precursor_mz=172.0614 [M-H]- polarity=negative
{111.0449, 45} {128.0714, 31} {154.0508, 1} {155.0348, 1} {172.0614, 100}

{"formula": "C7H11NO4", "fragments": "128.0714 C6H10NO2-; 111.0449 C6H7O2-", "groups": "carboxylic acid, primary amine", "name": "trans-ACPD", "smiles": "NC1(C(=O)O)CCC(C(=O)O)C1", "instrument": "Orbitrap ID-X", "collision_energy": "stepped or merged NCE 20/30/60"}
